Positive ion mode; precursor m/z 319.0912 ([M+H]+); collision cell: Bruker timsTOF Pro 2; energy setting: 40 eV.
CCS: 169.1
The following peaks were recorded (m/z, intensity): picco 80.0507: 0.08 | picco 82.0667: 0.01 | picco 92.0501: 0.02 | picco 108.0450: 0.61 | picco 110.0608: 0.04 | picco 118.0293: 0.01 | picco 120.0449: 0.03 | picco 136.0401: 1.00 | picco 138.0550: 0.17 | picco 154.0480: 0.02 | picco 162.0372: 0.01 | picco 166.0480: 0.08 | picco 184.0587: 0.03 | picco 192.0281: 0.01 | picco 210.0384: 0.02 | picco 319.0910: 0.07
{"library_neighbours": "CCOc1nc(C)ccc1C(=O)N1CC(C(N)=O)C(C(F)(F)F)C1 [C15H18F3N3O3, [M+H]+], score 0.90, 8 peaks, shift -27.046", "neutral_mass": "318.0827", "candidate_formulas": "C13H13F3N2O4 (+3.7 ppm), C10H18Cl2F2N4O (+4.2 ppm), C14H20FO3PS (-4.9 ppm), C10H17F3N2O4S (-6.9 ppm), C7H14F3N6O3P (+7.0 ppm); 75 CHNOPSFCl formulas within 10 ppm", "formula": "C13H13F3N2O4", "groups": "carboxylic acid; amide; pyridine; pyrrolidine; trifluoromethyl", "smiles": "Cc1cc(=O)[nH]cc1C(=O)N1CC(C(=O)O)C(C(F)(F)F)C1"}
